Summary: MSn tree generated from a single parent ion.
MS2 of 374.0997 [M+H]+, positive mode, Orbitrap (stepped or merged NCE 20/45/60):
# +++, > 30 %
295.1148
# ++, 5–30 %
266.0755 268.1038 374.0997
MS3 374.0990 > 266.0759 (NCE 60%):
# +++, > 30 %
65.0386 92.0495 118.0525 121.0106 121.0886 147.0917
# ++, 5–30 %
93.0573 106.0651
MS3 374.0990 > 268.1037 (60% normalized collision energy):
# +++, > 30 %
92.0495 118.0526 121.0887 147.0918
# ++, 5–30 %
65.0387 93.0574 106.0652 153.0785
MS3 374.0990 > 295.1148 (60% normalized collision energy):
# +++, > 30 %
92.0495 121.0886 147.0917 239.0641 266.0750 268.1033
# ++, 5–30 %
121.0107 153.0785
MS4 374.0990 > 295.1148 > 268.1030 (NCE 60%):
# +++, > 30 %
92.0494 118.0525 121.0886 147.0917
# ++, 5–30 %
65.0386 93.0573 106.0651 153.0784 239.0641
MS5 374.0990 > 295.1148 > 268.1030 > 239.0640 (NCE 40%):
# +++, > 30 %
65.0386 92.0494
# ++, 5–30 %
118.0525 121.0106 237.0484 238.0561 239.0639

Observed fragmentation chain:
C18H20N3O2S2+ -(C3H8O2S)-> C15H12N3S+
C18H20N3O2S2+ -(CH3O2S)-> C17H17N3S+ -(CHN)-> C16H16N2S+ -(C2H5)-> C14H11N2S+
Formula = C18H19N3O2S2
Smiles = c1(-c2csc(-c3ccnc(CCC)c3)n2)ccc(NS(C)(=O)=O)cc1
